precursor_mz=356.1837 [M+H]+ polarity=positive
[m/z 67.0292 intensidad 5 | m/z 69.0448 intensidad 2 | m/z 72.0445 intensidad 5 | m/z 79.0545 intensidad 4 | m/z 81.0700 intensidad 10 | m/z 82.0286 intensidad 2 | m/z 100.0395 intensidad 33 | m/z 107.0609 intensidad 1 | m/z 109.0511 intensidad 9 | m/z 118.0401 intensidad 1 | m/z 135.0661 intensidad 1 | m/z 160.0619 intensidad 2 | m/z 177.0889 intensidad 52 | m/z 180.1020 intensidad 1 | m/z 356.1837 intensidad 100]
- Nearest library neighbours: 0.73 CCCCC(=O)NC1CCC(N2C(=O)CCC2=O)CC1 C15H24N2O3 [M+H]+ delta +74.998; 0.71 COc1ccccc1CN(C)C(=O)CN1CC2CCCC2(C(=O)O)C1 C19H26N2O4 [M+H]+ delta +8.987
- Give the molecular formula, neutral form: C17H21N7O2
- Which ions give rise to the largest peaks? 177.0889 C7H9N6+, 100.0395 C4H6NO2+, 81.0700 C6H9+
- Propose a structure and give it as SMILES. Nc1nc(NC2CCC(N3C(=O)CCC3=O)CC2)cc(-n2cccn2)n1
- MS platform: Bruker timsTOF Pro 2
- CE: stepped 20/40/60 eV
- CCS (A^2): 184.7
